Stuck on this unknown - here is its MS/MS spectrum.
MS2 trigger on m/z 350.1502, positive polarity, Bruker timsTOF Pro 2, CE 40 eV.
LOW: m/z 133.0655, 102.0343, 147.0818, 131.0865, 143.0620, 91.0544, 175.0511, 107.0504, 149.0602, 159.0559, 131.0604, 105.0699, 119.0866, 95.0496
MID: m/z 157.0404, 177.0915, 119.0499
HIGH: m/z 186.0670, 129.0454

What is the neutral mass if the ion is [M+H]+? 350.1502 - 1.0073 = 349.1429 Da.
Formula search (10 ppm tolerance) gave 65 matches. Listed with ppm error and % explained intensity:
C20H19N3O3 +0.8 ppm, 95%
C17H20FN3O4 -2.5 ppm, 97%
C14H20N7O2P +3.8 ppm, 98%
C13H16FN9O2 +5.2 ppm, 97%
Candidate C20H19N3O3 preferred (+0.8 ppm, RDBE 13); candidates such as C14H20N7O2P achieve the same coverage only with more heteroatom kinds.
My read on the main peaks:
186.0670 C10H8N3O+, loss of C10H12O2
177.0915 C11H13O2+, loss of C9H7N3O
157.0404 C9H5N2O+, loss of C11H15NO2
147.0818 C10H11O+, loss of C10H9N3O2
133.0655 C9H9O+, loss of C11H11N3O2
129.0454 C8H5N2+, loss of C12H15NO3
119.0499 C8H7O+, loss of C12H13N3O2
102.0343 C7H4N+, loss of C13H16N2O3
Putative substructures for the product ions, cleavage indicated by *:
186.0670 *CN(*)C(=O)c1nncc2ccccc12
177.0915 *CC1(C(*)c2ccco2)CCOCC1
157.0404 *C(=O)c1nncc2ccccc12
129.0454 *c1nncc2ccccc12
Identified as 1-[1-(furan-2-yl)-7-oxa-2-azaspiro[3.5]nonane-2-carbonyl]phthalazine (C20H19N3O3); SMILES: o1cccc1C1N(C(=O)c2nncc3ccccc23)CC12CCOCC2
